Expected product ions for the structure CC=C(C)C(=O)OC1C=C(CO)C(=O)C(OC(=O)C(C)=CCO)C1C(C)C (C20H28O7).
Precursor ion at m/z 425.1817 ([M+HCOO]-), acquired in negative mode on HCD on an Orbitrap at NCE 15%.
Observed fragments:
m/z	Abundance
44.9980	84
99.0451	14
115.0400	42
181.0866	57
263.1273	100
279.1219	27
361.1639	3
379.1732	5
